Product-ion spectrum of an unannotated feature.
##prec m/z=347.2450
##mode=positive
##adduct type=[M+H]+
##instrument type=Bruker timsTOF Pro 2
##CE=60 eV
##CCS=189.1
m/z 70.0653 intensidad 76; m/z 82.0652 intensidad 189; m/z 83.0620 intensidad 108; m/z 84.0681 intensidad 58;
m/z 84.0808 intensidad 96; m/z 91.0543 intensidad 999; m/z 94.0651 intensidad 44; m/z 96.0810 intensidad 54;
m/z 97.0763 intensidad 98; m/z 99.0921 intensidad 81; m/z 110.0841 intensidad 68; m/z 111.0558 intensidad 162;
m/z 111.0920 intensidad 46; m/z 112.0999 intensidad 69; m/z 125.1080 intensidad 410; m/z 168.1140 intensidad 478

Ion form [M+H]+; neutral M computed as 347.2450 - 1.0073 = 346.2377.
Candidates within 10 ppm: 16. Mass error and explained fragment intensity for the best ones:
C19H30N4O2 +2.4 ppm, 96%
C12H27FN10O +6.9 ppm, 96%
C24H30N2 -9.2 ppm, 75%
Equal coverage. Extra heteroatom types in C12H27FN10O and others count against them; C19H30N4O2 stands (+2.4 ppm, RDBE 7).
Key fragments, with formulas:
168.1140 C8H14N3O+, loss of C11H17NO
125.1080 C7H13N2+, loss of C12H18N2O2
111.0558 C5H7N2O+, loss of C14H24N2O
99.0921 C5H11N2+, loss of C14H20N2O2
97.0763 C5H9N2+, loss of C14H22N2O2
91.0543 C7H7+, loss of C12H24N4O2; benzyl/tropylium
84.0808 C5H10N+, loss of C14H21N3O2
83.0620 C4H7N2+, loss of C15H24N2O2
82.0652 C5H8N+, loss of C14H23N3O2
The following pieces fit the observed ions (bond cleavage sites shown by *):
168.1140 *C(=O)NCC1CN2CCN1CC2
125.1080 *CC1CN2CCN1CC2
99.0921 *CN1CCN(*)CC1
97.0763 *CN1CCN(*)CC1
Verdict: CC(C)(O)CN(Cc1ccccc1)C(=O)NCC1CN2CCN1CC2 (formula C19H30N4O2).
